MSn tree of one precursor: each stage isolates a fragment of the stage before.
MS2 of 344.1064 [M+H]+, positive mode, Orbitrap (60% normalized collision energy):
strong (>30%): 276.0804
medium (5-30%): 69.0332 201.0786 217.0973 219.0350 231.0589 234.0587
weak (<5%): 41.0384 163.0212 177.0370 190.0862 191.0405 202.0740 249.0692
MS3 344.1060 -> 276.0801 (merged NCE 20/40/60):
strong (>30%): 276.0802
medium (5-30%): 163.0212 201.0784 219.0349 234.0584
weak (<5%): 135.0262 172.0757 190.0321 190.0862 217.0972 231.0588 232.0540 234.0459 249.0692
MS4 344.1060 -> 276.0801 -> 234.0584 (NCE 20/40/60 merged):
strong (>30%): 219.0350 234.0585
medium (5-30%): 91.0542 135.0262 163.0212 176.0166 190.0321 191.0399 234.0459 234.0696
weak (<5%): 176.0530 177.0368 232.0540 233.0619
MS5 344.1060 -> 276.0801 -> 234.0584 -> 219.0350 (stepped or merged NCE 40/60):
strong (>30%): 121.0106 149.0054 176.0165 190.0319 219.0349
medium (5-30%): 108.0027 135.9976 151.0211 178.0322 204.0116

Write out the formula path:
C17H18N3O3S+ -(C4H4O)-> C13H14N3O2S+ -(CH2N2)-> C12H12NO2S+ -(CH3)-> C11H9NO2S+
- What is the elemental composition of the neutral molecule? C17H17N3O3S
- Output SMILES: Cc1sc(NC(=O)C2CC2)nc1-c1ccc2c(c1)N(C)C(=O)CO2
